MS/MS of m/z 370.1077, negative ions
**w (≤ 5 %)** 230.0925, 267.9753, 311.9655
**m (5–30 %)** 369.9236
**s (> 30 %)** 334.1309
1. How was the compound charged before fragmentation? [M+Cl]-
2. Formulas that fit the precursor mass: C18H17N5O2 (+0.2 ppm), C10H19ClFN9O (-0.6 ppm), C15H26FNO2S2 (-1.8 ppm); 24 CHNOPSFCl formulas within 5 ppm
3. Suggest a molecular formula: C18H17N5O2
4. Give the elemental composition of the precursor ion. C18H17ClN5O2-
5. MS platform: Orbitrap ID-X
6. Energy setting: NCE 15
